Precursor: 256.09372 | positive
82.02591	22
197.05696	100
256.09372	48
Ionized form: [M+Na]+. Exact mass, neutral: 233.1052. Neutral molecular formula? C13H15NO3. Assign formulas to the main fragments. 197.05696 C11H10NaO2+; 82.02591 C2H5NNaO+. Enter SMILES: CC(=O)NC1(C(=O)O)CCCc2ccccc21. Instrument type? Orbitrap ID-X. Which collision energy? NCE 20%.
